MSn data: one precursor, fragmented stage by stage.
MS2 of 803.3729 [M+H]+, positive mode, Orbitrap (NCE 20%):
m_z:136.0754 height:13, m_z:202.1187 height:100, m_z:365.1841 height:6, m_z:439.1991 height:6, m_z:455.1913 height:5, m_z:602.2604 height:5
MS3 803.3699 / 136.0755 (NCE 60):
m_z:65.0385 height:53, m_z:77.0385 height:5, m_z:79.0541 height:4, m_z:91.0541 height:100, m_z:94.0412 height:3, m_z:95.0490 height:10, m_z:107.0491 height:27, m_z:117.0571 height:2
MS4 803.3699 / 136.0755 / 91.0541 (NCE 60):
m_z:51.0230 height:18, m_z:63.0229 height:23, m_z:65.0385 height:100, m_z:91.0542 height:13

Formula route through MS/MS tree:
C40H51N8O10+, minus C32H41N7O9 gives C8H10NO+, minus CH3NO gives C7H7+
Formula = C40H50N8O10
Class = Carboxylic acids and derivatives / Amino acids, peptides, and analogues
Smiles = CC(NC(=O)C(N)Cc1ccc(O)cc1)C(=O)NC(Cc1ccccc1)C(=O)NCC(=O)NC(Cc1ccc(O)cc1)C(=O)N1CCCC1C(=O)NC(CO)C(N)=O
Name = Dermorphin
Reported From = Agalychnis callidryas
